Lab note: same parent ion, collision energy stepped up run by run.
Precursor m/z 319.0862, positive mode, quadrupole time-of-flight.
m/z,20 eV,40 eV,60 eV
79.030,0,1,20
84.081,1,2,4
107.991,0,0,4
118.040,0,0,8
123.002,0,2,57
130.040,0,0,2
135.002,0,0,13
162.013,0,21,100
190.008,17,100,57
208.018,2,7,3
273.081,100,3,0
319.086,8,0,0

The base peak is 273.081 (C13H13N4OS+) when the collision energy is low and 162.013 (C7H4N3S+) when it is high.
Q: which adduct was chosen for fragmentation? [M+H]+
Formula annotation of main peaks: 273.081 C13H13N4OS+, 190.008 C8H4N3OS+, 162.013 C7H4N3S+, 135.002 C6H3N2S+, 123.002 C5H3N2S+, 79.030 C4H3N2+
Neutral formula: C14H14N4O3S
Structure, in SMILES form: O=C(O)C1CCCCN1C(=O)c1csc(-c2ncccn2)n1
